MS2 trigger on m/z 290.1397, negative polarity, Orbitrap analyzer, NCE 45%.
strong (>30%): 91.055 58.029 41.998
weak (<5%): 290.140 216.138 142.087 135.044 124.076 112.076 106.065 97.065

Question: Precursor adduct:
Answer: [M-H]-
Question: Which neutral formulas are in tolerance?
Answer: C16H21NO4 (-0.3 ppm), C13H22FNO5 (-4.2 ppm), C17H22FNS (+4.4 ppm); 10 CHNOPSFCl formulas within 5 ppm
Question: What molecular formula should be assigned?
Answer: C16H21NO4
Question: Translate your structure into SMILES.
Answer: O=C(CC1CCCCO1)NCCc1cccc(C(=O)O)c1
